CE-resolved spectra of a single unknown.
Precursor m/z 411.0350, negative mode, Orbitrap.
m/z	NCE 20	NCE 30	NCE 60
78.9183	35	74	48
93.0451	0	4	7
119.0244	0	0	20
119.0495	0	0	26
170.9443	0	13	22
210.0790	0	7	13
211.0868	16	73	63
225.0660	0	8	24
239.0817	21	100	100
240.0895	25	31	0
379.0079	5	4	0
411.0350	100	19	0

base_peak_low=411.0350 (C20H16BrN2O3-); base_peak_high=239.0817 (C14H11N2O2-)
1. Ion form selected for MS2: [M-H]-
2. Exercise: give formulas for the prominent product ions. 240.0895 C14H12N2O2-, 239.0817 C14H11N2O2-, 225.0660 C13H9N2O2-, 211.0868 C13H11N2O-, 210.0790 C13H10N2O-, 170.9443 C6H4BrO-, 119.0495 C8H7O-, 119.0244 C6H3N2O-
3. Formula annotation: C20H17BrN2O3
4. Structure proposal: O=C(Nc1cccnc1)c1ccc(OC)c(COc2ccccc2Br)c1
